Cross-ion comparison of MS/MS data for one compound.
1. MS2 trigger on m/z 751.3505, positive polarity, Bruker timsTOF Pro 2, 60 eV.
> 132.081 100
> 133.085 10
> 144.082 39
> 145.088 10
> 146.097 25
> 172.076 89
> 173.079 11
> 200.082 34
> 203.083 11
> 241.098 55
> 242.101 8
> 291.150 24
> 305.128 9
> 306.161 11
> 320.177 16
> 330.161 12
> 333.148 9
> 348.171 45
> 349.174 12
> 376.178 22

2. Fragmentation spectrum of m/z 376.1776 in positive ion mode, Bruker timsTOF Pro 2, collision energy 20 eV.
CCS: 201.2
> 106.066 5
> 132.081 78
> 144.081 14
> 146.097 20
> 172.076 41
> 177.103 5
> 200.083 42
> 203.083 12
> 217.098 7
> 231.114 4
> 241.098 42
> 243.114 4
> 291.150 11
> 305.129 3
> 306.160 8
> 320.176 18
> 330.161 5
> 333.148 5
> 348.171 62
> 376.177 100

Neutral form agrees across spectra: 375.1716 from 751.3505 as [2M+H]+; 375.1703 from 376.1776 as [M+H]+.
formula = C21H21N5O2
fragments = from the [2M+H]+ precursor, 376.178 C21H22N5O2+; 203.083 C11H11N2O2+; 200.082 C11H10N3O+; 144.082 C10H10N+; 132.081 C9H10N+
smiles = Cc1ccc(-n2nnc(C(=O)Nc3ccc4c(c3)C(=O)N(C)CC4)c2C)cc1
